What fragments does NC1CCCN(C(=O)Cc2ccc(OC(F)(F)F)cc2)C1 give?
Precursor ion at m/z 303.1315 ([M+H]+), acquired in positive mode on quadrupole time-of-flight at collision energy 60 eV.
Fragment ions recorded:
175.0371:999[C8H6F3O+] 127.0353:28[C7H5F2+] 109.0454:474 84.0812:563[C5H10N+] 83.0295:57 68.9952:99[CF3+]
CCS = 166.8
